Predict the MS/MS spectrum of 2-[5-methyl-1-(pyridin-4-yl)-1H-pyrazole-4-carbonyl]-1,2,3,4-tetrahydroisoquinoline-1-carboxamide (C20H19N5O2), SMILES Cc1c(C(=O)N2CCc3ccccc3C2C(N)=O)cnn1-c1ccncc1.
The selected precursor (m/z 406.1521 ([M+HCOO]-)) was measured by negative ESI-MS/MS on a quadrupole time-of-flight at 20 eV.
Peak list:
**+++ (over 30%)** 360.147 / 317.141 / 223.088 / 158.072
**+ (up to 5%)** 201.067
Ion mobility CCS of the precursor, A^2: 193.5
